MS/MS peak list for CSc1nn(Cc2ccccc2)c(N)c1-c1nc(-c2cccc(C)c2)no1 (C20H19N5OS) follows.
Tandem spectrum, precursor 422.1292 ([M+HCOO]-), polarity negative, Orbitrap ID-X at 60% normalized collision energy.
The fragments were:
small peaks (up to 5%): m/z 131.0607 [C8H7N2-] / 141.0450 / 198.0655 / 225.0764 [C12H9N4O-]
mid-size peaks (5 to 30%): m/z 41.9979 / 44.9976 / 65.0137 / 108.0194 / 184.0497 / 285.1115
big peaks (over 30%): m/z 46.9954 [CH3S-] / 61.9876
